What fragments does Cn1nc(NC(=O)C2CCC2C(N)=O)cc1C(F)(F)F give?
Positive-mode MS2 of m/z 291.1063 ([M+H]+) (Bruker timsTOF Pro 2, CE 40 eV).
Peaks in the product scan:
peak_list = [(81.035, 12), (98.061, 65, "C5H8NO+"), (166.060, 100, "C5H7F3N3+"), (172.032, 43, "C6H4F2N3O+"), (176.043, 18, "C6H5F3N3+"), (178.060, 9, "C8H8N3O2+"), (192.039, 99, "C6H5F3N3O+"), (204.039, 10, "C7H5F3N3O+"), (204.075, 15, "C8H9F3N3+"), (218.090, 20, "C9H11F3N3+"), (228.075, 36, "C10H9F3N3+"), (246.085, 18, "C10H11F3N3O+")]
